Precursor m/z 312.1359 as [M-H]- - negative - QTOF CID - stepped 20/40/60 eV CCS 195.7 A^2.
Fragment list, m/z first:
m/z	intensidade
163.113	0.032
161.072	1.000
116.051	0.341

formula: C17H19N3O3
precursor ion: C17H18N3O3-
fragments: 161.072 C9H9N2O-, 116.051 C8H6N-
smiles: CC(=O)N1c2ccccc2CC1C(=O)NCCc1cc(C)no1
